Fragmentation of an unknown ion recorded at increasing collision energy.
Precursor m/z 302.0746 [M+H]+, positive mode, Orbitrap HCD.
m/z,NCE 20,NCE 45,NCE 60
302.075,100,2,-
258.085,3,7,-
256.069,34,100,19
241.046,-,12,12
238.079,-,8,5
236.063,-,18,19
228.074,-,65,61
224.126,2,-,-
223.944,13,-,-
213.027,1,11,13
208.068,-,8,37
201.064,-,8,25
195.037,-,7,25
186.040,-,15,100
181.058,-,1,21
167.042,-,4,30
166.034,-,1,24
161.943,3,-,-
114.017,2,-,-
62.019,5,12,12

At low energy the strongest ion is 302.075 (C12H11F3N3O3+), but at high energy 186.040 (C8H5F3N2+) outgrows it.
- List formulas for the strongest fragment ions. 256.069 C11H9F3N3O+; 236.063 C11H8F2N3O+; 228.074 C10H9F3N3+; 213.027 C9H4F3N2O+; 208.068 C10H8F2N3+; 195.037 C9H5F2N2O+; 186.040 C8H5F3N2+; 167.042 C8H5F2N2+
- From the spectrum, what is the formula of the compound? C12H10F3N3O3
- Suggested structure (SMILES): CC(NC(=O)c1ccn2cc(C(F)(F)F)nc2c1)C(=O)O
